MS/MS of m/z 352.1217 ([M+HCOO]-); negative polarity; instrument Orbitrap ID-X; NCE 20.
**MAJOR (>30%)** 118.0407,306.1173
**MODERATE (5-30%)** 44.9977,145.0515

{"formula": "C14H15F2N5O", "precursor_ion": "C15H16F2N5O3-", "fragments": "306.1173 C14H14F2N5O-; 145.0515 C7H5N4-", "neutral_losses": "CH2O2 (formic acid from the adduct) to 306.1173", "rdbe": "9", "groups": "amide, pyridine", "smiles": "O=C(NC1CCC(F)(F)CC1)c1cccnc1-n1cncn1"}
